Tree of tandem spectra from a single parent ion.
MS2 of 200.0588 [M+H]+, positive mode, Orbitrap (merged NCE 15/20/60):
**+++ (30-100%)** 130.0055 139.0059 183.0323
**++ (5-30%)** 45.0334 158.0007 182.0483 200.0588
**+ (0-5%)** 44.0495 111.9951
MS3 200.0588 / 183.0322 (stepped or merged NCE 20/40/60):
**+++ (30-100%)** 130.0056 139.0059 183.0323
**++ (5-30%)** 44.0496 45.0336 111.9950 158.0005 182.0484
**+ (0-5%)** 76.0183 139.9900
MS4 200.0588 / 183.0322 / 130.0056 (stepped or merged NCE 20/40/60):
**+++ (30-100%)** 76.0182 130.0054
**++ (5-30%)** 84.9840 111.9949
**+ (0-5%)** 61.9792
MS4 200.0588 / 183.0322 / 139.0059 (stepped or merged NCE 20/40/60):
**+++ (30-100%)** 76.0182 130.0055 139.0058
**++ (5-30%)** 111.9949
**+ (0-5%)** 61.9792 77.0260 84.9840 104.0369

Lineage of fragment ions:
C8H11ClN3O+, minus H3N gives C8H8ClN2O+, minus C3H3N gives C5H5ClNO+
C8H11ClN3O+, minus H3N gives C8H8ClN2O+, minus C2H4O gives C6H4ClN2+
formula	C8H10ClN3O
smiles	NCCNC(=O)c1ccc(Cl)cn1
name	Lazabemide
